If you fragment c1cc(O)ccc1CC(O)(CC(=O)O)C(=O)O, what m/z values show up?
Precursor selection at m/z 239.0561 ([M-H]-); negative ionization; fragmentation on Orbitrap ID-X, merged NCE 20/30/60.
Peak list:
[87.008, 0.031] C3H3O3-, [107.050, 0.262] C7H7O-, [121.029, 0.023], [133.065, 0.125] C9H9O-, [135.045, 0.021] C8H7O2-, [149.060, 0.281] C9H9O2-, [177.055, 0.370] C10H9O3-, [179.035, 0.611] C9H7O4-, [195.066, 0.062] C10H11O4-, [221.046, 0.035] C11H9O5-, [239.056, 1.000] C11H11O6-
